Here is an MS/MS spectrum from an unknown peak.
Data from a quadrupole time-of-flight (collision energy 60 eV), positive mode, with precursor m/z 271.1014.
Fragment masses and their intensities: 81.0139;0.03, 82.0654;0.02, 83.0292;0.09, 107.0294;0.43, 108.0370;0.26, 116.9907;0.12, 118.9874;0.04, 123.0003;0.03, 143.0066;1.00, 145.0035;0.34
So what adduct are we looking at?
[M+H]+
Precursor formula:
C13H17ClFN2O+
Fragment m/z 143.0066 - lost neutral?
C6H12N2O
Which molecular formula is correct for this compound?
C13H16ClFN2O
Best-matching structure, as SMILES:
CC1CN(Cc2ccc(Cl)cc2F)CC1C(N)=O
